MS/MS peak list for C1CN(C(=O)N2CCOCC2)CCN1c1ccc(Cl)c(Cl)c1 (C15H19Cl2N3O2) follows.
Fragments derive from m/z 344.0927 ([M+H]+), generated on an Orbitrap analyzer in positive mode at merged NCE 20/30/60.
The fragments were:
> 114.055	100.0
> 70.028	88.0
> 257.024	62.1
> 344.093	58.2
> 42.034	11.2
> 166.042	7.1
> 215.014	2.9
